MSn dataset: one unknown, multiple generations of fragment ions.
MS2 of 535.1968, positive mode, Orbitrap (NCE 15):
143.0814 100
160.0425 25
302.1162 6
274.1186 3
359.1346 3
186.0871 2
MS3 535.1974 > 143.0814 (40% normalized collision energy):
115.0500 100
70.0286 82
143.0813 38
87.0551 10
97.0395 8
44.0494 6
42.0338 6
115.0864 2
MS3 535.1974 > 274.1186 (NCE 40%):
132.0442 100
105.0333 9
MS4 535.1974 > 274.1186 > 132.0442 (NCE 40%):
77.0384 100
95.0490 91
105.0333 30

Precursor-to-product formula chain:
C23H31N6O7S+ -(C17H20N4O5S)-> C6H11N2O2+
C23H31N6O7S+ -(C9H15N3O4S)-> C14H16N3O3+ -(C6H10N2O2)-> C8H6NO+
ADDUCT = [M+NH4]+
FORMULA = C23H27N5O7S
CLASS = Amino acids, peptides, and analogues
NAME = piperacillin
SMILES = CCN1CCN(C(=O)NC(C(=O)NC2C(=O)N3C2SC(C)(C)C3C(=O)O)c2ccccc2)C(=O)C1=O
